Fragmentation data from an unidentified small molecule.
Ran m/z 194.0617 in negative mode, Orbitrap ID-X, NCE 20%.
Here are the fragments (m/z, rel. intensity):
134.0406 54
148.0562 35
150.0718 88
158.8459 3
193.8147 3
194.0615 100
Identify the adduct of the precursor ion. [M-H]-. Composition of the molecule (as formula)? C10H10FNO2. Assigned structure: O=C(O)C1CNc2ccc(F)cc2C1.
